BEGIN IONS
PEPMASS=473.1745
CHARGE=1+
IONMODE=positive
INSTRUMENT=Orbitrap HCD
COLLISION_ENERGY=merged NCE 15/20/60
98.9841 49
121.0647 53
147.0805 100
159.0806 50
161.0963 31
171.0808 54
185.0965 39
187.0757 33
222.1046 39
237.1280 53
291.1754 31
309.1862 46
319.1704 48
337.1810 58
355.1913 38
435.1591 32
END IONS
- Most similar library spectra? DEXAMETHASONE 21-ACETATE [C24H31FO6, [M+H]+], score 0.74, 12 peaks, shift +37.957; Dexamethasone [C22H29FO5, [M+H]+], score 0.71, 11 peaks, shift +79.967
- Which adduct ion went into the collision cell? [M+H]+
- Anyone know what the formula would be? C22H30FO8P
- Which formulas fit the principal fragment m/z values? 337.1810 C19H26FO4+; 237.1280 C14H18FO2+; 171.0808 C12H11O+; 147.0805 C10H11O+; 121.0647 C8H9O+
